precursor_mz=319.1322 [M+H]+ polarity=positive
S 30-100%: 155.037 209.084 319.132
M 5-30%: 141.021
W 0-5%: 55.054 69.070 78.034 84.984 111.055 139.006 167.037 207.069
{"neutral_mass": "318.1247", "candidate_formulas": "C16H19ClN4O (+0.6 ppm), C16H18F4O2 (+2.0 ppm), C14H23FN2OS2 (+4.2 ppm); 26 CHNOPSFCl formulas within 5 ppm", "formula": "C16H19ClN4O", "fragments": "209.084 C11H14ClN2+; 207.069 C11H12ClN2+; 155.037 C7H8ClN2+; 141.021 C6H6ClN2+; 55.054 C4H7+", "rdbe": "9", "smiles": "Cc1cnc(OCC2CCCN(c3ccncc3Cl)C2)nc1", "instrument": "Orbitrap ID-X, MSn scans merged into one pseudo-MS2", "collision_energy": "stepped or merged NCE 20/30/40/60"}
